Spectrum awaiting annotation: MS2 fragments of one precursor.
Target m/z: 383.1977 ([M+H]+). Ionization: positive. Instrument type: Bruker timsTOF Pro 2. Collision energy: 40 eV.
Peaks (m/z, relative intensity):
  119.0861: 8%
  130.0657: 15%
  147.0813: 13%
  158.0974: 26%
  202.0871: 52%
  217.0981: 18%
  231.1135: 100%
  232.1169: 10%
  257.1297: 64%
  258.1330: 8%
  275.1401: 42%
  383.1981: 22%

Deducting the [M+H]+ adduct from the precursor gives 383.1977 - 1.0073 = 382.1904 Da.
Of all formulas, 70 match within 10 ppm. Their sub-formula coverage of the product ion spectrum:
C19H27FN2O5 +0.1 ppm, 77%
C15H26N8O2S +1.3 ppm, 98%
C22H26N2O4 +3.1 ppm, 95%
C16H27N6O3P +5.8 ppm, 95%
Parsimony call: C22H26N2O4 (+3.1 ppm, RDBE 11) beats C15H26N8O2S, which covers the fragments equally but needs more heteroatom kinds.
Main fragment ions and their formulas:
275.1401 C15H19N2O3+, loss of C7H8O
257.1297 C15H17N2O2+, loss of C7H10O2
231.1135 C13H15N2O2+, loss of C9H12O2
202.0871 C12H12NO2+, loss of C10H15NO2
158.0974 C11H12N+, loss of C11H15NO4
The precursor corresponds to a C22H26N2O4 species with structure c1cc2c(c(N3CCOC3=O)c1)CCN(CC(O)COc1ccccc1C)C2.
